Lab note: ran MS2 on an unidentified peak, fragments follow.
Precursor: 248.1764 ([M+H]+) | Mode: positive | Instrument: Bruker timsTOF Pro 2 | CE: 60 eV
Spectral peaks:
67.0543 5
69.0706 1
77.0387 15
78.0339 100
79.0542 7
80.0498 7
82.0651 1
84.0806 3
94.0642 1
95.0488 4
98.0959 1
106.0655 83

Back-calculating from [M+H]+, 248.1764 - 1.0073 yields a neutral mass of 247.1691 Da.
For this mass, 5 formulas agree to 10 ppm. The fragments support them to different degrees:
C11H22FN3O2 -1.9 ppm, 5%
C14H21N3O +2.7 ppm, 100%
C12H26NO2P -4.0 ppm, 5%
C7H18FN9 +8.9 ppm, 13%
best_formula=C14H21N3O ppm_error=+2.7 rdbe=6
Interpreting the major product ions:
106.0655 C7H8N+, loss of C7H14N2O
95.0488 C6H7O+, loss of C8H15N3
84.0806 C5H10N+, loss of C9H12N2O
80.0498 C5H6N+, loss of C9H16N2O
79.0542 C6H7+, loss of C8H15N3O
78.0339 C5H4N+, loss of C9H18N2O
77.0387 C6H5+, loss of C8H17N3O
67.0543 C5H7+, loss of C9H15N3O
Product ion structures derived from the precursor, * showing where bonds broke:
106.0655 *C(C)c1ccccn1
95.0488 *C(=O)C1CCCC1*
84.0806 *NC1CCCC1*
80.0498 *c1ccccn1
Solution: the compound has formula C14H21N3O and SMILES CNC(=O)C1CCCC1NC(C)c1ccccn1.
